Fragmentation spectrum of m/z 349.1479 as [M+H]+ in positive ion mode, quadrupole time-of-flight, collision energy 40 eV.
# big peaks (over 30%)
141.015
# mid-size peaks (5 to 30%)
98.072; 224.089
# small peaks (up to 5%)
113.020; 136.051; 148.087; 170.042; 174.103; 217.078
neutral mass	348.1398
formula	C17H18F2N4O2
precursor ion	C17H19F2N4O2+
fragments	224.089 C12H12F2NO+, 170.042 C8H6F2NO+, 141.015 C7H3F2O+, 98.072 C4H8N3+
smiles	Cn1ccc(NC(=O)C2CCN(C(=O)c3ccc(F)cc3F)CC2)n1
